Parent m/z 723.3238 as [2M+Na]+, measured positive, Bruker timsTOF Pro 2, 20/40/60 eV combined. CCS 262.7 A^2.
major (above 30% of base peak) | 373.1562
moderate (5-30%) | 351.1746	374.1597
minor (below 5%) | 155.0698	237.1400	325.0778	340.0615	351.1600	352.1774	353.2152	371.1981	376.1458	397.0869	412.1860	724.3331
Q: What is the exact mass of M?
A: 350.1664
Q: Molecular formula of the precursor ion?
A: C36H52N4NaO6S2+
Q: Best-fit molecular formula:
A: C18H26N2O3S
Q: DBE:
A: 7
Q: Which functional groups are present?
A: sulfone; urea; benzene ring; pyrrolidine
Q: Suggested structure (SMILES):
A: Cc1ccc(C2CC(C)N(C(=O)N(C)C3CCS(=O)(=O)C3)C2)cc1
